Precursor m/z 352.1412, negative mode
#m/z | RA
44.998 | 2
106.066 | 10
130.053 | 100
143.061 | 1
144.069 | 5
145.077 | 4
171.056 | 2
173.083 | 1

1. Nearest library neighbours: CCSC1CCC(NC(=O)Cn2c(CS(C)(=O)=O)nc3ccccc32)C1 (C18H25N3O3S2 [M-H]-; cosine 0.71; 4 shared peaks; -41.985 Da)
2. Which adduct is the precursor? [M+HCOO]-
3. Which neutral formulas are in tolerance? C17H17N5O (-1.0 ppm), C9H19ClFN9 (-2.0 ppm), C14H26FNOS2 (-3.2 ppm); 12 CHNOPSFCl formulas within 5 ppm
4. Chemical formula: C17H17N5O
5. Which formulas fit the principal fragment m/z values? 130.053 C8H6N2-; 106.066 C7H8N-
6. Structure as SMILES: Cc1cn(-c2ccc(NC(=O)Nc3ccccc3C)cc2)nn1
7. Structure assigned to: DDX3-IN-1
8. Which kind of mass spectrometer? Orbitrap ID-X
9. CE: NCE 60
